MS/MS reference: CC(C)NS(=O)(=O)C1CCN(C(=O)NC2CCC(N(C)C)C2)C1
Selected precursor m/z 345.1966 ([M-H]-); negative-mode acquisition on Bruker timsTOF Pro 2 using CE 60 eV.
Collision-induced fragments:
63.9627 -- 242 [O2S-],
64.9721 -- 158 [HO2S-],
95.0613 -- 30 [C5H7N2-],
105.9965 -- 999 [C2H4NO2S-],
114.0036 -- 36 [C4H4NOS-],
121.0185 -- 420,
122.0261 -- 256,
122.0310 -- 215,
122.0369 -- 154,
158.0700 -- 57,
191.0822 -- 49,
191.0908 -- 52
CCS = 196.0
